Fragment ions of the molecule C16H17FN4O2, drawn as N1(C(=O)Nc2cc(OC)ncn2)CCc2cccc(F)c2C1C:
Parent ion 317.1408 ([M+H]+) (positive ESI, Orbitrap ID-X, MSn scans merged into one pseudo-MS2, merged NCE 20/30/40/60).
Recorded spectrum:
mid (5-30%): 42.034 68.013 69.008 83.029 85.039 109.045 126.066 133.045 147.060 150.071 192.082 | high (>30%): 111.019 149.076 152.045 166.103 317.141
